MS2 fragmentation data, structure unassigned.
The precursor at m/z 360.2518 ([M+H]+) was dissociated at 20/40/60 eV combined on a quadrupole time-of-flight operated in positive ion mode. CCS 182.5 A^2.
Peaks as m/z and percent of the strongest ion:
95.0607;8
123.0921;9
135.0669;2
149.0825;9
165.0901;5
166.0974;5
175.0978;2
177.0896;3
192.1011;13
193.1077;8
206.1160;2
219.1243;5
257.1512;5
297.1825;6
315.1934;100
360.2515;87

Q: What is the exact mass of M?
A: 359.2434
Q: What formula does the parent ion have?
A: C18H30N7O+
Q: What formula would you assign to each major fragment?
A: 315.1934 C16H23N6O+; 297.1825 C16H21N6+; 257.1512 C13H17N6+; 193.1077 C9H13N4O+; 166.0974 C8H12N3O+; 149.0825 C7H9N4+; 123.0921 C7H11N2+; 95.0607 C5H7N2+
Q: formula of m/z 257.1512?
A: C13H17N6+
Q: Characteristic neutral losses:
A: C2H7N (dimethylamine or ethylamine) to 315.1934
Q: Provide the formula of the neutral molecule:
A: C18H29N7O
Q: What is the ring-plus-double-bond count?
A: 8
Q: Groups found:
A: alcohol, tertiary amine, aniline nitrogen, pyrrolidine, pyrazole, pyrimidine
Q: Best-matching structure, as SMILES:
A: CN(C)CC1CC(O)CN1c1cc(NCCCc2ccnn2C)ncn1
